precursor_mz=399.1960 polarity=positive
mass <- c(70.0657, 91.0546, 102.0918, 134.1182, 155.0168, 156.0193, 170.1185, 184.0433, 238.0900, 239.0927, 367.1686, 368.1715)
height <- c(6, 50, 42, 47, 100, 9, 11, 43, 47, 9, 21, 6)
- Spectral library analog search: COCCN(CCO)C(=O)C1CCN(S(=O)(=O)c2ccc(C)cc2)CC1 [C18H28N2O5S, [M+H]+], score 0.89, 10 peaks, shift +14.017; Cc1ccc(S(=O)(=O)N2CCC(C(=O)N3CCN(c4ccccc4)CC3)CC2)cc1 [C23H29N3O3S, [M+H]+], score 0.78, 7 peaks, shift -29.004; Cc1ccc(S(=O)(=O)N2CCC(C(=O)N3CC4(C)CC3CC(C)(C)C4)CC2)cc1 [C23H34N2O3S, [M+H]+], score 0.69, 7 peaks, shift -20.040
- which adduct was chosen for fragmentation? [M+H]+
- Molecular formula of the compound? C19H30N2O5S
- Main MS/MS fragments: 367.1686 C18H27N2O4S+; 238.0900 C12H16NO2S+; 184.0433 C8H10NO2S+; 170.1185 C9H16NO2+; 155.0168 C7H7O2S+; 134.1182 C6H16NO2+; 102.0918 C5H12NO+; 91.0546 C7H7+
- Loss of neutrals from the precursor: CH4O (methanol) to 367.1686
- Proposed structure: COCCN(CCOC)C(=O)C1CCCN(S(=O)(=O)c2ccc(C)cc2)C1
- Instrument: Bruker timsTOF Pro 2
- Which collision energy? 40 eV
- CCS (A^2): 192.5
